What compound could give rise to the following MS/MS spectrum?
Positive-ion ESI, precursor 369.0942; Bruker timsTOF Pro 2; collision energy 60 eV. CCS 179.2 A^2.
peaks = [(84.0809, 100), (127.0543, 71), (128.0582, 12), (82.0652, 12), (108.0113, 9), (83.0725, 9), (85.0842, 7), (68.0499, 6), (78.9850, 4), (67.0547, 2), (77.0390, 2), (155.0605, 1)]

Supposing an [M+H]+ ion, M works out to 369.0942 - 1.0073 = 368.0869 Da.
10 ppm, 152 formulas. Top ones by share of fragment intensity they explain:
C14H14F2N6O2S +0.6 ppm, 97%
C15H18FN4O2PS -0.8 ppm, 97%
C9H17F4N4O5P -0.9 ppm, 96%
C16H20N2O4S2 +1.3 ppm, 97%
Parsimony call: C16H20N2O4S2 (+1.3 ppm, RDBE 8) beats C14H14F2N6O2S, which covers the fragments equally but needs more heteroatom kinds.
Interpreting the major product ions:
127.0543 C10H7+, loss of C6H14N2O4S2
108.0113 C2H6NO2S+, loss of C14H15NO2S
84.0809 C5H10N+, loss of C11H11NO4S2; tetrahydropyridinium (piperidine type)
83.0725 C5H9N+, loss of C11H12NO4S2
82.0652 C5H8N+, loss of C11H13NO4S2
78.9850 CH3O2S+, loss of C15H18N2O2S
68.0499 C4H6N+, loss of C12H15NO4S2
Everything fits N-(1-methanesulfonylpiperidin-4-yl)naphthalene-2-sulfonamide, C16H20N2O4S2, SMILES CS(=O)(=O)N1CCC(NS(=O)(=O)c2ccc3ccccc3c2)CC1.
